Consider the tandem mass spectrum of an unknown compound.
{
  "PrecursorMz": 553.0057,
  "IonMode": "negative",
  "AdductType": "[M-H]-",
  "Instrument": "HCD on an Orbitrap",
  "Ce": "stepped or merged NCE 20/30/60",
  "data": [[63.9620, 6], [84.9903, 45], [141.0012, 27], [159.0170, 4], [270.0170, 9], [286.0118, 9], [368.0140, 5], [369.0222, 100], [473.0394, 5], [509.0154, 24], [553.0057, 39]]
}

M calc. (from [M-H]-): 553.0057 + 1.0073 = 554.0130 Da
Accurate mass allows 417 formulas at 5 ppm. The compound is C21H13ClF6N2O5S (-1.5 ppm, 13 rings plus double bonds).
Interpretation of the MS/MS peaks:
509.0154 C20H12ClF6N2O3S-, loss of carbon dioxide (CO2)
473.0394 C20H11F6N2O3S-, loss of CHClO2
141.0012 C6H5O2S-, loss of C15H7ClF6N2O3
84.9903 CF3O-, loss of C20H12ClF3N2O4S
63.9620 O2S-, loss of C21H12ClF6N2O3
Proposed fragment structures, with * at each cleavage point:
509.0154 *c1ccc(S(=O)(=O)N(Cc2ccc(OC(F)(F)F)cc2)c2ncc(C(F)(F)F)cc2Cl)cc1
473.0394 *c1ccc(S(=O)(=O)N(Cc2ccc(OC(F)(F)F)cc2)c2ncc(C(F)(F)F)cc2*)cc1
141.0012 *c1ccc(S(*)(=O)=O)cc1
84.9903 *OC(F)(F)F
With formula C21H13ClF6N2O5S, the structure that explains the spectrum is O=C(O)c1ccc(S(=O)(=O)N(Cc2ccc(OC(F)(F)F)cc2)c2ncc(C(F)(F)F)cc2Cl)cc1.
